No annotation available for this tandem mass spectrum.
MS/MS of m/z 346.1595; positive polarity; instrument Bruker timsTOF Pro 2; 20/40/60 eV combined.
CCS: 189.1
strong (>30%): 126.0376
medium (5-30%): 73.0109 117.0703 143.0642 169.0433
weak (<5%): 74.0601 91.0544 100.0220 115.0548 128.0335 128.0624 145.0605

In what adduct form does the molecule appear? [M+H]+. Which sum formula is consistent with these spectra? C18H23N3O2S. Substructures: urea, benzene ring, thiazole. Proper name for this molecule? 3-[1-(5-methyl-1,3-thiazol-2-yl)ethyl]-1-(2-phenyloxan-4-yl)urea. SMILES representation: c1ccccc1C1CC(NC(=O)NC(C)c2ncc(C)s2)CCO1.
